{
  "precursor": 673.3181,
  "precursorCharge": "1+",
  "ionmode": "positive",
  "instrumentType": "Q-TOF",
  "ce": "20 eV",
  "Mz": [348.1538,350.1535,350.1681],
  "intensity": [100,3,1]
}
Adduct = [2M+Na]+
Formula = C15H23N3O5
Precursor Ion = C30H46N6NaO10+
